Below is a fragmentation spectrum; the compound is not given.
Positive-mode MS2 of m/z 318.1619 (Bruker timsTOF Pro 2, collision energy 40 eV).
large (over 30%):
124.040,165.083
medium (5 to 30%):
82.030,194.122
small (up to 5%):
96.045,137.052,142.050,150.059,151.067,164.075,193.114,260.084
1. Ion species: [M+H]+
2. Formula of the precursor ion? C17H21FN3O2+
3. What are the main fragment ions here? 194.122 C11H15FN2+; 193.114 C11H14FN2+; 165.083 C9H10FN2+; 151.067 C8H8FN2+; 124.040 C6H6NO2+
4. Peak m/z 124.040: C6H6NO2+
5. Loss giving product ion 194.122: C6H6NO2
6. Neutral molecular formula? C17H20FN3O2
7. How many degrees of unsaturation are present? 9
8. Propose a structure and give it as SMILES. CCCN1CCN(C(=O)c2nc(C)oc2C)c2cc(F)ccc21
